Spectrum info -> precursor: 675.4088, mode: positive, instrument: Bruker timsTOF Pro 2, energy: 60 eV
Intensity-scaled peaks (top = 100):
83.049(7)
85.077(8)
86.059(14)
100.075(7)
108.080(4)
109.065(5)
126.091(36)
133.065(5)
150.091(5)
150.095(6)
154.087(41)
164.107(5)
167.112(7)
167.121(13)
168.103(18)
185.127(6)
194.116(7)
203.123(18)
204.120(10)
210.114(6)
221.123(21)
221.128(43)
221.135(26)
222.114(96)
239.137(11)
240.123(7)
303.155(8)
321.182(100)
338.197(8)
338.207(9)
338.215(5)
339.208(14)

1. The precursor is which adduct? [2M+H]+
2. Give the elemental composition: C17H27N3O4
3. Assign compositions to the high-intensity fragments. 222.114 C12H16NO3+, 168.103 C9H14NO2+, 154.087 C8H12NO2+, 126.091 C7H12NO+, 86.059 C4H8NO+
4. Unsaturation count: 6
5. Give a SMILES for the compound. NC(=O)C1CCCC(C(=O)NCC2(O)CN(C(=O)C3CCC3)C2)C1
